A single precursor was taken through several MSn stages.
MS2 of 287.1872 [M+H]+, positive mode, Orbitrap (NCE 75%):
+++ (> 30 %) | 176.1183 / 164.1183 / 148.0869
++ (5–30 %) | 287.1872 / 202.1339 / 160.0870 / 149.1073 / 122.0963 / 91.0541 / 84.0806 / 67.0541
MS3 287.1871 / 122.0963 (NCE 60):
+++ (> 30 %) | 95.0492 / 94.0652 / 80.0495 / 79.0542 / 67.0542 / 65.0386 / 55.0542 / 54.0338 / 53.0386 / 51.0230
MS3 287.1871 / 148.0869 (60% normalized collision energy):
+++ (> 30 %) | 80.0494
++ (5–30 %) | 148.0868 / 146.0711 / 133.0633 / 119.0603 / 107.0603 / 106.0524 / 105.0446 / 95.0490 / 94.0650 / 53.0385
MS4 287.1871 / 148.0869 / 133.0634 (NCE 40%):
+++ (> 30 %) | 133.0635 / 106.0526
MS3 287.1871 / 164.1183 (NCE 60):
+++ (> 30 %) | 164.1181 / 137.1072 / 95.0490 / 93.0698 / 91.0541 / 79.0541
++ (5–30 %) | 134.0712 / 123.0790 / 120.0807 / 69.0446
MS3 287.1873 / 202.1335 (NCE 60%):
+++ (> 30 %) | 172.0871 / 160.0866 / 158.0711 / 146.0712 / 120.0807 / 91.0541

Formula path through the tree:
C16H23N4O+, minus C8H13NO gives C8H10N3+, minus CH3 gives C7H7N3+
C16H23N4O+, minus C7H9NO gives C9H14N3+
C16H23N4O+, minus C4H7NO gives C12H16N3+
formula: C16H22N4O
smiles: n1cnc2c(c1N1CCC3(CNC(=O)C3)C1)CCCCC2
